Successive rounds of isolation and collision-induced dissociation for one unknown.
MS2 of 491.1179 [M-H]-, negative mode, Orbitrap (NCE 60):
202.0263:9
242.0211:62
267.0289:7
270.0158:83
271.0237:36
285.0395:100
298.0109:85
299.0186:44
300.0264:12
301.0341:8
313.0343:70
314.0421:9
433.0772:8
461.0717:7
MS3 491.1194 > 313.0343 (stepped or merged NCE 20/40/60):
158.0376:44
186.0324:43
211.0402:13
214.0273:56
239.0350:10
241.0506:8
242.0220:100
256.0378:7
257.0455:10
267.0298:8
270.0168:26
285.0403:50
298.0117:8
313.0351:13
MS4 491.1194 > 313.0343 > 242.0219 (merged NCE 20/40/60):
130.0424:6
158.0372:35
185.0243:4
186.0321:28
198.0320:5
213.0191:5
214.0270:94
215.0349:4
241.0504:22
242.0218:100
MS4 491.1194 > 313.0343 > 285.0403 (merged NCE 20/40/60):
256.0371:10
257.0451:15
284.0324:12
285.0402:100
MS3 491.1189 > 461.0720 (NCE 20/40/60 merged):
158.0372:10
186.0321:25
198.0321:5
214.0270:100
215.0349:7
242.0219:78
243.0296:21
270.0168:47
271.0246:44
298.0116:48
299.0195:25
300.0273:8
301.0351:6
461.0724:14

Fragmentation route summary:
C23H23O12- -(C7H14O5)-> C16H9O7- -(CO)-> C15H9O6-
C23H23O12- -(C2H6)-> C21H17O12-
- Composition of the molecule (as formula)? C23H24O12
- Annotated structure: COc1c(OC2OC(CO)C(O)C(O)C2O)cc2c(c1O)C(=O)c1c(cc(C)c(O)c1OC)C2=O
- Compound: 3-(beta-D-Glucopyranosyloxy)-1,7-dihydroxy-2,8-dimethoxy-6-methyl-9,10-anthracenedione
